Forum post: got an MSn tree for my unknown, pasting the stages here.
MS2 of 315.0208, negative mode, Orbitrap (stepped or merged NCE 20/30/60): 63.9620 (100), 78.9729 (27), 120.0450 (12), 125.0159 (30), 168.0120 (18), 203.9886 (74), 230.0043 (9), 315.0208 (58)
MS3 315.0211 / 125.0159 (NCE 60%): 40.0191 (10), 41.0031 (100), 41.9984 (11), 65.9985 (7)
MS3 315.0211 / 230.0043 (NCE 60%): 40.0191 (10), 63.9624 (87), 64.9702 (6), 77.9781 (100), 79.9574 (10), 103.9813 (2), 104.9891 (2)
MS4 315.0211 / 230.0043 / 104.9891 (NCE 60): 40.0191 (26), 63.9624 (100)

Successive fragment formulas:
C12H12ClN2O4S-, minus C5H6N2O4S gives C7H6Cl-
C12H12ClN2O4S-, minus C3H3NO2 gives C9H9ClNO2S-, minus C7H6Cl gives C2H3NO2S-
{"adduct": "[M-H]-", "formula": "C12H13ClN2O4S", "smiles": "CN1C(=O)CC(NS(=O)(=O)Cc2ccccc2Cl)C1=O"}
